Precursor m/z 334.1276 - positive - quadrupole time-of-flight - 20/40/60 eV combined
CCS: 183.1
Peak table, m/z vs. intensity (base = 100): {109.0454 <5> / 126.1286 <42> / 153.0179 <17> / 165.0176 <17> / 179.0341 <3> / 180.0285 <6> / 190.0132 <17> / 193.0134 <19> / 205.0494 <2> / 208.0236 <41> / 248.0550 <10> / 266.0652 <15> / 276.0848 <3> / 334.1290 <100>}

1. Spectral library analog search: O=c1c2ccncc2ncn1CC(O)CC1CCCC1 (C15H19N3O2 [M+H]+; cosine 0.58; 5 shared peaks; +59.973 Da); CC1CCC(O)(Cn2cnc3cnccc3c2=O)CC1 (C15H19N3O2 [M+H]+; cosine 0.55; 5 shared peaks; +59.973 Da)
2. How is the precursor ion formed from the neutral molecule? [M+H-CH3OH]+
3. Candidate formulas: C13H24ClN5O5 (-0.2 ppm), C19H24FNO3S (+1.2 ppm), C14H27N3O4S2 (+6.1 ppm), C17H24ClN5S (+6.7 ppm); 70 CHNOPSFCl formulas within 10 ppm
4. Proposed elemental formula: C19H24FNO3S
5. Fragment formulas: 208.0236 C10H7FNOS+; 193.0134 C10H6FOS+; 165.0176 C9H6FS+; 153.0179 C8H6FS+; 126.1286 C8H16N+
6. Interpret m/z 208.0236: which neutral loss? C8H14O
7. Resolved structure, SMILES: COCc1c(C(=O)N(CC2CCC2)C(C)CO)sc2cccc(F)c12
